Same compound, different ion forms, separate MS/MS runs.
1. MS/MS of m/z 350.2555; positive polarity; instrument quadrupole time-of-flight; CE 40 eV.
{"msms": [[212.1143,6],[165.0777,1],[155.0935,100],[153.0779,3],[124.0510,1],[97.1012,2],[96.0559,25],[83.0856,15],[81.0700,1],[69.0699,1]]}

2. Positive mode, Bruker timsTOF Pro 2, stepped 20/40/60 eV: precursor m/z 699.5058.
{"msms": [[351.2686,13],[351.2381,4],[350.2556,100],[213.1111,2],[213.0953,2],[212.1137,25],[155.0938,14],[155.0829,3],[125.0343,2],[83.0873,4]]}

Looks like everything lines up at 349.2482 from 350.2555 as [M+H]+, 349.2493 from 699.5058 as [2M+H]+ neutral.
FORMULA	C18H31N5O2
FRAGMENTS	from the [M+H]+ precursor, 212.1143 C8H14N5O2+; 155.0935 C6H11N4O+; 153.0779 C6H9N4O+; 96.0559 C4H6N3+; 83.0856 C6H11+
SMILES	CNC(=O)Cn1cc(NC(=O)CNC2CCCCC2C(C)(C)C)cn1
